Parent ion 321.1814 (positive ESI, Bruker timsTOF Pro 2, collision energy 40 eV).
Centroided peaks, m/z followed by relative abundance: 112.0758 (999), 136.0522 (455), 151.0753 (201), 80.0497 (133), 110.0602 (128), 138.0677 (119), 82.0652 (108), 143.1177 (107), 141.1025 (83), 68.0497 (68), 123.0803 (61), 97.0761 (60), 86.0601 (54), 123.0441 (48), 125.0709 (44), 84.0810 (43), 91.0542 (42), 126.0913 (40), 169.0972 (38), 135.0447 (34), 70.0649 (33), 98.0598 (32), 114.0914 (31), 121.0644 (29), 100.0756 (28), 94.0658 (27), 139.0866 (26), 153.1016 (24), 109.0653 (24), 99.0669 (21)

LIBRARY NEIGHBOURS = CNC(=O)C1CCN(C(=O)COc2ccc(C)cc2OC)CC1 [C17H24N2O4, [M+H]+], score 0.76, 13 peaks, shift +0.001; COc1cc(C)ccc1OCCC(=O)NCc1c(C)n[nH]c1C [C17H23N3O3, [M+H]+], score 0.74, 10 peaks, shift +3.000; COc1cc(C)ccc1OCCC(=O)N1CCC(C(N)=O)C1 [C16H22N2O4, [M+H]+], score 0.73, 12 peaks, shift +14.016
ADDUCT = [M+H]+
FORMULA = C17H24N2O4
SMILES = COc1cc(C)ccc1OCC(=O)N1CC2OCCN(C)C2C1
